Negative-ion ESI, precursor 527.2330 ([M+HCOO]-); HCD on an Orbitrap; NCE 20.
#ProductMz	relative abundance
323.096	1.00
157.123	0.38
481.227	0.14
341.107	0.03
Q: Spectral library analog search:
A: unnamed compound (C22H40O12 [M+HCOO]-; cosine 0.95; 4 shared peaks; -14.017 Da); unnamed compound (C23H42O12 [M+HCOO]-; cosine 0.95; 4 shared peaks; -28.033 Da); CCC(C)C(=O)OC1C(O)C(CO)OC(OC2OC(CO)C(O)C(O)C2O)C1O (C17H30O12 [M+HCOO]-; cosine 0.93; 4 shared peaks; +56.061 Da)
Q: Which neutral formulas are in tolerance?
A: C24H36FN2O5P (+0.4 ppm), C21H38O12 (-3.2 ppm), C22H30N10OS (+4.8 ppm); 100 CHNOPSFCl formulas within 5 ppm
Q: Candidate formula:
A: C21H38O12
Q: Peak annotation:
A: 481.227 C21H37O12-, 341.107 C12H21O11-, 323.096 C12H19O10-, 157.123 C9H17O2-
Q: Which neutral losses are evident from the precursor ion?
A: CH2O2 (formic acid from the adduct) to 481.227
Q: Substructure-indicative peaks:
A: 157.123 = fatty acyl carboxylate 9:0
Q: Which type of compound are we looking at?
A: Lipids and lipid-like molecules / Saccharolipids
Q: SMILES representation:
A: CC(C)CCCCCC(=O)OCC1OC(OC2OC(CO)C(O)C(O)C2O)C(O)C(O)C1O
